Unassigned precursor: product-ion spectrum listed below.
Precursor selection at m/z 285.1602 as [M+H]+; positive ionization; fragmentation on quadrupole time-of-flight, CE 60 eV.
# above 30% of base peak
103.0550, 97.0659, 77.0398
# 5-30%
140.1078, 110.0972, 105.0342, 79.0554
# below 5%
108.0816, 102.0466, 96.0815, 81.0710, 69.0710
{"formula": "C17H20N2O2", "smiles": "c1(-c2cnc(CN3CCC4(CCOC4)C3)o2)ccccc1", "name": "7-[(5-phenyl-1,3-oxazol-2-yl)methyl]-2-oxa-7-azaspiro[4.4]nonane"}
